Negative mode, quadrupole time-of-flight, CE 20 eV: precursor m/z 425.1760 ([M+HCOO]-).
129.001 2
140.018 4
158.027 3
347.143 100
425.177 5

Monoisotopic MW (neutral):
380.1770
Which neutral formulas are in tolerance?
C19H28N2O4S (+2.2 ppm), C24H28O2S (-8.4 ppm), C16H30ClFN4OS (-9.2 ppm); 78 CHNOPSFCl formulas within 10 ppm
Which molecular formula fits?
C19H28N2O4S
What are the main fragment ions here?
347.143 C18H23N2O3S-; 158.027 C6H8NO2S-; 140.018 C6H6NOS-
Substructures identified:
sulfone; methoxy; urea; benzene ring; pyrrolidine
Best-matching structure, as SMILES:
CCC(CCc1ccccc1)NC(=O)N1CC2C(OC)CS(=O)(=O)C2C1
